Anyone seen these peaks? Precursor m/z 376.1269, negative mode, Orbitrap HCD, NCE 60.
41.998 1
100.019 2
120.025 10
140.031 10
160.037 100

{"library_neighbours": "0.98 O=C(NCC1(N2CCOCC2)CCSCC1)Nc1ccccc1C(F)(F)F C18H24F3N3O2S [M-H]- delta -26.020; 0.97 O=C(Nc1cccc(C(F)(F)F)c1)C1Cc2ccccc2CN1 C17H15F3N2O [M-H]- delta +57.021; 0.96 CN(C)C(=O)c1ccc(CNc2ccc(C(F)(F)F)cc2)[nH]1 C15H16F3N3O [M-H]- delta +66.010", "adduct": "[M-H]-", "candidate_formulas": "C22H17F2N3O (+0.6 ppm), C19H18F3N3O2 (-2.5 ppm), C13H23ClF3N3O4 (+3.3 ppm), C15H30Cl2FNO2S (-4.4 ppm); 53 CHNOPSFCl formulas within 5 ppm", "formula": "C19H18F3N3O2", "fragments": "160.037 C7H5F3N-; 140.031 C7H4F2N-; 120.025 C7H3FN-", "smiles": "O=C(NCC1CC(=O)N(c2ccccc2)C1)Nc1ccccc1C(F)(F)F"}
